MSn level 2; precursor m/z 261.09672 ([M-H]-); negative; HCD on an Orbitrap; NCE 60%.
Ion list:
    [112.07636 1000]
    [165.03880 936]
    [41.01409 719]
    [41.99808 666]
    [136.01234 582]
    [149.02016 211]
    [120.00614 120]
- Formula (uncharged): C10H13F3N4O
- Structure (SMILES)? O=C(NCc1nc(C(F)(F)F)n[nH]1)C1CCCC1
